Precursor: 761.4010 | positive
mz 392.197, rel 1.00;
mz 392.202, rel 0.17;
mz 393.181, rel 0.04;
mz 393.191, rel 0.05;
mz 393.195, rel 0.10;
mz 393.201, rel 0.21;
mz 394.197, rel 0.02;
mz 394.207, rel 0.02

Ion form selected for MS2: [2M+Na]+. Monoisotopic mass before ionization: 369.2052. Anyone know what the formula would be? C21H27N3O3. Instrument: Bruker timsTOF Pro 2. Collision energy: 40 eV. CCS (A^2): 286.3.
